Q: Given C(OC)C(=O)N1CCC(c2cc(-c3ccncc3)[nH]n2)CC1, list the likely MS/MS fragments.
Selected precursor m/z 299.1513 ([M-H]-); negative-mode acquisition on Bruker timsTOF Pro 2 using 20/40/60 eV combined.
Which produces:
strong (>30%): 227.130 [C13H15N4-] 299.151 [C16H19N4O2-]
medium (5-30%): 170.073 [C10H8N3-] 183.080 198.103 [C12H12N3-] 210.103 [C13H12N3-]
weak (<5%): 88.039 [C3H6NO2-] 196.087 [C12H10N3-]
